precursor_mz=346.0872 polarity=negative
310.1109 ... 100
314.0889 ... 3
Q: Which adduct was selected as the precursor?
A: [M+Cl]-
Q: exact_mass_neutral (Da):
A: 311.1182
Q: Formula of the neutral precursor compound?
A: C16H14FN5O
Q: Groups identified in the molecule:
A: amide; pyridine; pyrazole; aryl fluoride
Q: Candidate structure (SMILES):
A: Cn1cc(-c2ncccc2CNC(=O)c2cncc(F)c2)cn1
Q: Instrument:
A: Orbitrap ID-X
Q: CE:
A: NCE 20%
